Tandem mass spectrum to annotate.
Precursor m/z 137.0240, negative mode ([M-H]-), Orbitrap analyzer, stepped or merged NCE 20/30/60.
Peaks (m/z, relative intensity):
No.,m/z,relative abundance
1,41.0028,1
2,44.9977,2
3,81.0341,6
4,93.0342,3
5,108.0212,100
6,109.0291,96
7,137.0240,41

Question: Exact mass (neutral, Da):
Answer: 138.0317
Question: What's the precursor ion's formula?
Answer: C7H5O3-
Question: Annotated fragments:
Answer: 109.0291 C6H5O2-, 108.0212 C6H4O2-, 81.0341 C5H5O-
Question: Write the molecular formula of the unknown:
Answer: C7H6O3
Question: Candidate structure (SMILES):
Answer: O=Cc1cc(O)ccc1O
Question: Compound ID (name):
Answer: 2,5-Dihydroxybenzaldehyde
